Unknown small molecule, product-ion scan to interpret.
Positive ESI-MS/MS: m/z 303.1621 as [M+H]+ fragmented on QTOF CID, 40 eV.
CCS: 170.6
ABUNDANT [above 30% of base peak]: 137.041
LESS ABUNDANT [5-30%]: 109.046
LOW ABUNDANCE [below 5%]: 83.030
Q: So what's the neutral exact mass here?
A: 302.1543
Q: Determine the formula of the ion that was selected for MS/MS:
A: C16H20FN4O+
Q: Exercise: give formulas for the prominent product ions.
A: 137.041 C8H6FO+; 109.046 C7H6F+
Q: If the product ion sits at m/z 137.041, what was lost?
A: C8H14N4
Q: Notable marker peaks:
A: 109.046 = fluorobenzyl
Q: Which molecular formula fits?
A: C16H19FN4O
Q: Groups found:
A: amide, benzene ring, piperidine, aryl fluoride
Q: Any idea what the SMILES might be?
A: Cc1ccc(F)c(C(=O)N2CCC(Cn3cncn3)CC2)c1
